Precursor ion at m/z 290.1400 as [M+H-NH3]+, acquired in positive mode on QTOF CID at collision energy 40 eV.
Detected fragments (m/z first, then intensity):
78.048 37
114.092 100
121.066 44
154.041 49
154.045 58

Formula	C16H22N2O4
Smiles	COCC1(C(N)=O)CCCN1C(=O)Cc1cccc(OC)c1
